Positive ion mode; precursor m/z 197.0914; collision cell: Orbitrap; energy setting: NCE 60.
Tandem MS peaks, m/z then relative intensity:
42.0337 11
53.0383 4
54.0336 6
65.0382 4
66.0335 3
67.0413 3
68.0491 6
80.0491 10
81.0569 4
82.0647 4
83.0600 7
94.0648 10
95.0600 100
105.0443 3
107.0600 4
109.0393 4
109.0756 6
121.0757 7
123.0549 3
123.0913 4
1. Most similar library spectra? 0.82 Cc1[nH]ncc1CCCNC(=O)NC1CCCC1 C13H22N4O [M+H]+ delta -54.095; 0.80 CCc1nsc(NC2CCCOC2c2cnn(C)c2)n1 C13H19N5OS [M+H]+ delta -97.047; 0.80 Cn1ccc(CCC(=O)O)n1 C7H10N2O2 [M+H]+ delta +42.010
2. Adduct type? [M+H]+
3. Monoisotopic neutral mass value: 196.0848
4. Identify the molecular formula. C9H12N2O3
5. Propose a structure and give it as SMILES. Cn1cc(C2CCOC2C(=O)O)cn1
